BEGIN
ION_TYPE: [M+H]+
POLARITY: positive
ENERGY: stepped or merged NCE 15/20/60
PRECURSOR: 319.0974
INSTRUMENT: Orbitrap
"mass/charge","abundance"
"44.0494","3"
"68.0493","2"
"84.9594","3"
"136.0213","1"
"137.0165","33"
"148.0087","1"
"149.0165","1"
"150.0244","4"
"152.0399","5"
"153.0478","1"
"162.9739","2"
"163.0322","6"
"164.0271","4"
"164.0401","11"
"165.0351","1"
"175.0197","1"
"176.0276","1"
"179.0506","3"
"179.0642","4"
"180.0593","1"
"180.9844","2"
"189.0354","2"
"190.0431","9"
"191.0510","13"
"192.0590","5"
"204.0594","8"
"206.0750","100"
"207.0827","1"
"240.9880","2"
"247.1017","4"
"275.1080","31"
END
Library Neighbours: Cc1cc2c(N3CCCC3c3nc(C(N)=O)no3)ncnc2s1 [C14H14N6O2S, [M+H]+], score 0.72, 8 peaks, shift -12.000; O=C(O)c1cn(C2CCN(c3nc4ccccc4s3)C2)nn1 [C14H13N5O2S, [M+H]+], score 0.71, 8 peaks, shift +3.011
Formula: C13H14N6O2S
Precursor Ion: C13H15N6O2S+
Fragments: 275.1080 C12H15N6S+; 206.0750 C10H12N3S+; 191.0510 C9H9N3S+; 164.0401 C8H8N2S+; 137.0165 C6H5N2S+
Neutral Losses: CO2 (carbon dioxide) to 275.1080
Groups: carboxylic acid; thiophene; pyrimidine
Smiles: CCc1cc2c(NCCn3cc(C(=O)O)nn3)ncnc2s1
